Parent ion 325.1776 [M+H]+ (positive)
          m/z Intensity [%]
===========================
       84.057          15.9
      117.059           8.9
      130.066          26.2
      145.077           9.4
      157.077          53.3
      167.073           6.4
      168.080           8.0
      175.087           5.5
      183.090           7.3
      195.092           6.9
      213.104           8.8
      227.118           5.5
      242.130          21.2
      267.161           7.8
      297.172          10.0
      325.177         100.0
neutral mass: 324.1699
formula: C17H20N6O
fragments: 242.130 C14H16N3O+, 213.104 C13H13N2O+, 195.092 C13H11N2+, 168.080 C12H10N+, 167.073 C12H9N+, 157.077 C10H9N2+, 145.077 C9H9N2+, 84.057 C3H6N3+
smiles: Cn1nncc1CNC1CCOC1c1ccnn1-c1ccccc1
instrument: Bruker timsTOF Pro 2
collision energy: stepped 20/40/60 eV
ccs: 169.3
